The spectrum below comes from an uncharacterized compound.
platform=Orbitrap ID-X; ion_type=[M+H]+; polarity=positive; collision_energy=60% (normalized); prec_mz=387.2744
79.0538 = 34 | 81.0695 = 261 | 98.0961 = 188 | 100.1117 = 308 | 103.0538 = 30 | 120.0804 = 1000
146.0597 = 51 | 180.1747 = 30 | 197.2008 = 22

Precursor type [M+H]+; M(neutral) = 387.2744 - 1.0073 = 386.2671 Da.
Note: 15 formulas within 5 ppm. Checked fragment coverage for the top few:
C17H35ClN8 -0.5 ppm, 98%
C22H34N4O2 -2.7 ppm, 100%
C20H33F3N4 +3.6 ppm, 97%
C18H30N10 +4.2 ppm, 97%
Formula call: C22H34N4O2 | -2.7 ppm | RDBE 8
Explaining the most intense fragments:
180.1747 C12H22N+, loss of C10H13N3O2
146.0597 C9H8NO+, loss of C13H27N3O
120.0804 C8H10N+, loss of C14H25N3O2; phenylalanine immonium
100.1117 C6H14N+, loss of C16H21N3O2
98.0961 C6H12N+, loss of C16H23N3O2
81.0695 C6H9+, loss of C16H26N4O2
79.0538 C6H7+, loss of C16H28N4O2
Parts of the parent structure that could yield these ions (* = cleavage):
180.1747 *C1CCC(N2CCC(C)CC2)CC1
120.0804 *NC(*)Cc1ccccc1
100.1117 *N1CCC(C)CC1
98.0961 *N1CCC(C)CC1
Confirmed: CC1CCN(C2CCC(NC(=O)C(Cc3ccccc3)NC(N)=O)CC2)CC1 (C22H34N4O2).
